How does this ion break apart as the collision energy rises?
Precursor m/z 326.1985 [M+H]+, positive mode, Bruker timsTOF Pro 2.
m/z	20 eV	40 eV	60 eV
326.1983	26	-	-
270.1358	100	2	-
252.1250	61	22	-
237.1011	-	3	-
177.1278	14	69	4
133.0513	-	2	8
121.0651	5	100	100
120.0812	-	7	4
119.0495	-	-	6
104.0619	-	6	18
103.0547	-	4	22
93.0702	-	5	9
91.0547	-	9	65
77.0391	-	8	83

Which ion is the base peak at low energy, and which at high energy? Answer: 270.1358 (C14H16N5O+) and 121.0651 (C8H9O+), respectively.
Formula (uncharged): C18H23N5O. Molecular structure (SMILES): CC(C)(C)OCc1cccc(CNc2ncnc3c2cnn3C)c1.
